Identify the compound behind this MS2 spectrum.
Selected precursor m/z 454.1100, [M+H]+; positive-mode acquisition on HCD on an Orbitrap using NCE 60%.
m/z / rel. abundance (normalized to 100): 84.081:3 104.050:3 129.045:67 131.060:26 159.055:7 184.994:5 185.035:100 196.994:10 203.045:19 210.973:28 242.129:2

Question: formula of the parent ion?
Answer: C22H21ClN5O2S+
Question: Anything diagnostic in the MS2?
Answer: 84.081 = tetrahydropyridinium (piperidine type)
Question: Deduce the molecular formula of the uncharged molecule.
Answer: C22H20ClN5O2S
Question: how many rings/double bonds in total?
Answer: 15
Question: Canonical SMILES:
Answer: c1(NC(=O)Cn2nc(C(=O)N3CCCCC3)c3ccccc32)nc2ccc(Cl)cc2s1
Question: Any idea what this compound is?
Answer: N~1~-(6-CHLORO-1,3-BENZOTHIAZOL-2-YL)-2-[3-(PIPERIDINOCARBONYL)-1H-INDAZOL-1-YL]ACETAMIDE
